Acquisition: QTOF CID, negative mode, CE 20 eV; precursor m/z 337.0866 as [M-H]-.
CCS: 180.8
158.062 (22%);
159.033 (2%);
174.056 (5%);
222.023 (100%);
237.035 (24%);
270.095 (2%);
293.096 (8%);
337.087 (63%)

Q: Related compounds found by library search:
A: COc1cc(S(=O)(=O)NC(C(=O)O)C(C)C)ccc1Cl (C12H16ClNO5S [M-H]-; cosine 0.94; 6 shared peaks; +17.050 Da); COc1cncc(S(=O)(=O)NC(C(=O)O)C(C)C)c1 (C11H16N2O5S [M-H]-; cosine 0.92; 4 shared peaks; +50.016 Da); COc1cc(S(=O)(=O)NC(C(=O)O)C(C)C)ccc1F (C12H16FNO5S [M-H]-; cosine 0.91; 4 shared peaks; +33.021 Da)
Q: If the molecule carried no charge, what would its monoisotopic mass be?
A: 338.0936
Q: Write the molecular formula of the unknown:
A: C15H18N2O5S
Q: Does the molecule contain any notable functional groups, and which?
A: carboxylic acid, methoxy, sulfonamide, benzene ring, pyridine
Q: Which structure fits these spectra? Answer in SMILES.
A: O=S(=O)(NC(CCC)C(=O)O)c1ccc(OC)c2cccnc12
